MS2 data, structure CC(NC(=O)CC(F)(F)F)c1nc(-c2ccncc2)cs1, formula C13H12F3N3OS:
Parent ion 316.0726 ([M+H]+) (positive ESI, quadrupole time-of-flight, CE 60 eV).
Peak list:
78.0342	32	C5H4N+
79.0419	32	C5H5N+
92.0499	48
104.0502	999
109.0109	53
112.0221	38	C5H6NS+
118.0528	72
119.0611	388
131.0610	175
136.0224	598
138.0192	32
163.0334	592
189.0485	902	C10H9N2S+
190.0444	676
192.0396	48
204.0594	85	C10H10N3S+
